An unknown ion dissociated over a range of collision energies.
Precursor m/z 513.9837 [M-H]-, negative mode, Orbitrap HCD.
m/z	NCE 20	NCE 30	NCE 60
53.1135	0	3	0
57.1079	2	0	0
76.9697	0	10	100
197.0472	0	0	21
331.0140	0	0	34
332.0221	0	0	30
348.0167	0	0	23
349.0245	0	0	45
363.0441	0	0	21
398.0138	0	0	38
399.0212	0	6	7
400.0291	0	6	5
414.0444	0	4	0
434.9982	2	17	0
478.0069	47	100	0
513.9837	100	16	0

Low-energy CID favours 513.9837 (C20H12Cl2F2N3O5S-), whereas high-energy CID favours 76.9697 (CHO2S-).
Annotate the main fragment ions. 478.0069 C20H11ClF2N3O5S-; 76.9697 CHO2S-
From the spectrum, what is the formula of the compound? C20H13Cl2F2N3O5S
Class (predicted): Dibenzofurans
Structure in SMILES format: CS(=O)(=O)Nc1ccc2oc3c(OC(F)F)ccc(C(=O)Nc4c(Cl)cncc4Cl)c3c2c1
Assigned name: Oglemilast
